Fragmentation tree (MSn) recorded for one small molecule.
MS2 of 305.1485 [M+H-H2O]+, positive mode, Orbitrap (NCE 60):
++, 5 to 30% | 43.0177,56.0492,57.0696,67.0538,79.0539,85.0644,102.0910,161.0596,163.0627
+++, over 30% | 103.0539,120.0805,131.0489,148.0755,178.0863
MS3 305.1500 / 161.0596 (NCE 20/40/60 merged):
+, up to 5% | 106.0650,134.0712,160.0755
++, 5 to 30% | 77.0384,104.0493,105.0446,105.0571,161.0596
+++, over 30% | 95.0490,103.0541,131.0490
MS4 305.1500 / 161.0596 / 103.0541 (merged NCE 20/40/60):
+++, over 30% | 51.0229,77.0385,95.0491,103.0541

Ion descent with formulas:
C16H21N2O4+, minus C6H12N2O2 gives C10H9O2+, minus C2H2O2 gives C8H7+
Which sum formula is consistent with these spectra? C16H22N2O5. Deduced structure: C1Oc2ccc(C(C)(O)CNC(=O)NC3CCOCC3)cc2O1.
